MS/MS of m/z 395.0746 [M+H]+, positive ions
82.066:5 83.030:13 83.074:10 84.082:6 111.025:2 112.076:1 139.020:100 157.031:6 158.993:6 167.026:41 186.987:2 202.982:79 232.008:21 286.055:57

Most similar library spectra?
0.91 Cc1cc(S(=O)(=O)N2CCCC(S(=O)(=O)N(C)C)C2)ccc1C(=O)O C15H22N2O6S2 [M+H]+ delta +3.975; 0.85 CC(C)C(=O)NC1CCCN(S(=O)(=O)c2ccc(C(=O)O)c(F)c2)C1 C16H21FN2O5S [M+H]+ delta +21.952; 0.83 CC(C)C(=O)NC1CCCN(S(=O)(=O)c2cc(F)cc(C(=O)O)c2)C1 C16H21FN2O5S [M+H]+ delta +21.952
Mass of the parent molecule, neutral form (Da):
394.0669
Formula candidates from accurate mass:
C11H16Cl2N8O4 (+0.4 ppm), C14H19FN2O6S2 (+1.2 ppm), C14H14ClF3N4O4 (+4.5 ppm); 217 CHNOPSFCl formulas within 10 ppm
Empirical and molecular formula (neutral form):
C14H19FN2O6S2
Looking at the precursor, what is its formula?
C14H20FN2O6S2+
Interpreted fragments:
286.055 C12H13FNO4S+; 202.982 C7H4FO4S+; 139.020 C7H4FO2+
What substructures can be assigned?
carboxylic acid, sulfonamide, benzene ring, piperidine, aryl fluoride
Top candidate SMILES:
C1CCN(S(=O)(=O)c2cc(F)cc(C(=O)O)c2)CC1S(=O)(=O)N(C)C
Which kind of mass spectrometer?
Bruker timsTOF Pro 2
Which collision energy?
40 eV
CCS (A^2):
191.7
